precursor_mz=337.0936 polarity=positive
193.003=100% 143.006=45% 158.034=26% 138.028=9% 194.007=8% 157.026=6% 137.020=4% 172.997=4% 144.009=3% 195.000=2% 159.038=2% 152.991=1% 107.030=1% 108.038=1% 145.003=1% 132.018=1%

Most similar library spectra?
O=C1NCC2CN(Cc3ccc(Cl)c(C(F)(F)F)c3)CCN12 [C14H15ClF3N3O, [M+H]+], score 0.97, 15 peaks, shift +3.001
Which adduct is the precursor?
[M+H]+
Determine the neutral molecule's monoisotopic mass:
336.0852
Formula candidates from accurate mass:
C12H15F3N4O2S (-1.4 ppm), C14H16ClF3N2O2 (+3.2 ppm), C13H24Cl2F2OS (-8.9 ppm); 93 CHNOPSFCl formulas within 10 ppm
What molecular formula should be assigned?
C14H16ClF3N2O2
Any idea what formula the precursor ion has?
C14H17ClF3N2O2+
Determine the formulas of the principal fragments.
193.003 C8H5ClF3+; 158.034 C8H5F3+; 138.028 C8H4F2+
How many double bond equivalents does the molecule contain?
6
Structure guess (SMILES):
CC1CN(Cc2cc(Cl)cc(C(F)(F)F)c2)CC(C(N)=O)O1
Which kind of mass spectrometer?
Bruker timsTOF Pro 2
Which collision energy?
60 eV
Collision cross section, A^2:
175.9
